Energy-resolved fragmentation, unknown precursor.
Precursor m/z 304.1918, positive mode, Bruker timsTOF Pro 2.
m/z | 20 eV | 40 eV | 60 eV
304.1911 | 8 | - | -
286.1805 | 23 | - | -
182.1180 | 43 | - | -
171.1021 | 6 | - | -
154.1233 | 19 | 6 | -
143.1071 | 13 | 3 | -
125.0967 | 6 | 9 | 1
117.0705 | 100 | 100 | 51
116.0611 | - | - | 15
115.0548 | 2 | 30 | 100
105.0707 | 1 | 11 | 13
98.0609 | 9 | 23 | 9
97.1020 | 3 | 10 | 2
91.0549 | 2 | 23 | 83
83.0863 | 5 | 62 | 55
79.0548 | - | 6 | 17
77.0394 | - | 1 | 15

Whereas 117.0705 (C9H9+) is the most intense fragment under gentle conditions, 115.0548 (C9H7+) prevails under harsh ones.
Identify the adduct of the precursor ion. [M+H]+. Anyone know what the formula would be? C18H25NO3. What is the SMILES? CC(C)CC(C)(CC(=O)O)C(=O)N1CCC1c1ccccc1.
